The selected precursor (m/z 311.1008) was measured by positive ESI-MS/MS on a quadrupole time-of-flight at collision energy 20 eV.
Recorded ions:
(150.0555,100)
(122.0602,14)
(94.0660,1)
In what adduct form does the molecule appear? [M+H]+. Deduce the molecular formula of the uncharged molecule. C15H13F3N2O2. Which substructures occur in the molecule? amide, benzene ring, pyridine, trifluoromethyl. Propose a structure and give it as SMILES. Cc1ccc(OCC(=O)Nc2ccccc2C(F)(F)F)nc1.
